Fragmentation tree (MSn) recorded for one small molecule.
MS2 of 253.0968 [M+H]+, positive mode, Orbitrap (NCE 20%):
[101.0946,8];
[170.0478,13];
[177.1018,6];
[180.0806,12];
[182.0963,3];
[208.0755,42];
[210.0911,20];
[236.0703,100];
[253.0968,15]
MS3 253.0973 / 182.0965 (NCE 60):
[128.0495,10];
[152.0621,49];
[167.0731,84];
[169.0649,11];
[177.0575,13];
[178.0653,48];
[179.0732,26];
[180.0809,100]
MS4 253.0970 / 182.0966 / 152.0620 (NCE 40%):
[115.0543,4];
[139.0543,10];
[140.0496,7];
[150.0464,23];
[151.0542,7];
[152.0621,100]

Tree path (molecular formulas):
C15H13N2O2+, minus C2HNO2 gives C13H12N+, minus CH4N gives C12H8+
1. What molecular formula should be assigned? C15H12N2O2
2. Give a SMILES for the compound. c12ccccc1N(C(N)=O)c1ccccc1CC2=O
3. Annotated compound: Oxcarbazepine
